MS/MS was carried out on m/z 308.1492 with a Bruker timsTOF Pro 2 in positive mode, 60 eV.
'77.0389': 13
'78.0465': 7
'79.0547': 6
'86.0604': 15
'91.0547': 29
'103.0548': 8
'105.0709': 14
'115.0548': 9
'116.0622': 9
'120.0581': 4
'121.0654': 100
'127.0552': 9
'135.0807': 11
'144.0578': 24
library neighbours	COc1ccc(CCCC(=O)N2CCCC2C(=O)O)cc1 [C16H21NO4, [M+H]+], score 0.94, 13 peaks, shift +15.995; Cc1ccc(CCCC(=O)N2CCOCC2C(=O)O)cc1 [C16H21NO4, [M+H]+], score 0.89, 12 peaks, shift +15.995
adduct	[M+H]+
neutral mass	307.1420
formula	C16H21NO5
rdbe	7
groups	carboxylic acid, amide, methoxy, benzene ring, morpholine
smiles	O1CCN(C(=O)CCCc2ccc(OC)cc2)C(C(=O)O)C1
name	4-[4-(4-methoxyphenyl)butanoyl]morpholine-3-carboxylic acid
